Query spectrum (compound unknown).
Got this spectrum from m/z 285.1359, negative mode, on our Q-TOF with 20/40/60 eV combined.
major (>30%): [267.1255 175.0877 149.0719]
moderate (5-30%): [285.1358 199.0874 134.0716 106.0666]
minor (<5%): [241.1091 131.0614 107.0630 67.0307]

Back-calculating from [M-H]-, 285.1359 + 1.0073 yields a neutral mass of 286.1432 Da.
Formula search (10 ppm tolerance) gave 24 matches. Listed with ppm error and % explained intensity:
C7H20ClFN8O -0.3 ppm, 84%
C15H18N4O2 +0.7 ppm, 98%
C12H19FN4O3 -3.3 ppm, 96%
C10H19ClN8 +3.7 ppm, 79%
C13H23N2O3P -5.1 ppm, 93%
Final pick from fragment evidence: C15H18N4O2, at +0.7 ppm, RDBE 9.
Reading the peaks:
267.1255 C15H15N4O-, loss of water (H2O)
199.0874 C12H11N2O-, loss of C3H6N2O
175.0877 C10H11N2O-, loss of C5H6N2O
149.0719 C8H9N2O-, loss of C7H8N2O
134.0716 C7H8N3-, loss of C8H9NO2
131.0614 C8H7N2-, loss of C7H10N2O2
106.0666 C7H8N-, loss of C8H9N3O2
Which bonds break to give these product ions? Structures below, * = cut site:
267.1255 *C1CC(NC(=O)c2[nH]ccc2C2CC2)C1n1cccn1
199.0874 *C1CC(NC(=O)c2[nH]ccc2C2CC2)C1*
175.0877 *CC(*)NC(=O)c1[nH]ccc1C1CC1
149.0719 *NC(=O)c1[nH]ccc1C1CC1
Result: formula C15H18N4O2, SMILES n1(C2C(O)CC2NC(=O)c2[nH]ccc2C2CC2)cccn1
